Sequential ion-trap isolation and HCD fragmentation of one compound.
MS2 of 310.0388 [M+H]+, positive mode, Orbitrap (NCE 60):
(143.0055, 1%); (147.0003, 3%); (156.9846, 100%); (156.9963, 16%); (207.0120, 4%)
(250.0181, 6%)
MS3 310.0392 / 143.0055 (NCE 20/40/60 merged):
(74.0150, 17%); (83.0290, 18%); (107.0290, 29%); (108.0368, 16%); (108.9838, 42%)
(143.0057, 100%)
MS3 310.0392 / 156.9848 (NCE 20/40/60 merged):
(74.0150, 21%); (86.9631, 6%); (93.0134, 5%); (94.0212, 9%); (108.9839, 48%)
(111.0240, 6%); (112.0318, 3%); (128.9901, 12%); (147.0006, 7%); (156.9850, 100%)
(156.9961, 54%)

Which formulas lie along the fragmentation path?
C13H10ClFN3O3+, minus C6H7N3O2 gives C7H3ClFO+
Question: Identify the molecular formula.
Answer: C13H9ClFN3O3
Question: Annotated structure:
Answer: COC(=O)c1nccnc1NC(=O)c1cc(Cl)ccc1F
